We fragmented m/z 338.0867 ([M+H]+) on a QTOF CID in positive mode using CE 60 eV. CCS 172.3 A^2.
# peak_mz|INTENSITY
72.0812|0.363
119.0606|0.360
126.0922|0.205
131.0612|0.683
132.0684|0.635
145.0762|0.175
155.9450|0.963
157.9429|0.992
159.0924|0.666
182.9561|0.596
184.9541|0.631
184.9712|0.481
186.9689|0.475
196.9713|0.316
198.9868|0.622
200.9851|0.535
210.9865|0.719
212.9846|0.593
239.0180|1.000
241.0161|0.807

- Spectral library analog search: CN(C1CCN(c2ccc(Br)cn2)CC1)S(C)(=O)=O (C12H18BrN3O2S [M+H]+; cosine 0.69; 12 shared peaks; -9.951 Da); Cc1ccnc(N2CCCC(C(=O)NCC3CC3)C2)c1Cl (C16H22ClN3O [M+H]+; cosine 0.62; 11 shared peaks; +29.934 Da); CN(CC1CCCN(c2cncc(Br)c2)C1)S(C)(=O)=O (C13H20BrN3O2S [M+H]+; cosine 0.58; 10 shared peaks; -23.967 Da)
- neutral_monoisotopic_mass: 337.0790
- Determine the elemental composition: C15H20BrN3O
- Exercise: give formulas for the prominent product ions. 239.0180 C10H12BrN2+, 210.9865 C8H8BrN2+, 155.9450 C5H3BrN+
- Best-matching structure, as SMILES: O=C(C1CCCN(c2cncc(Br)c2)C1)N1CCCC1
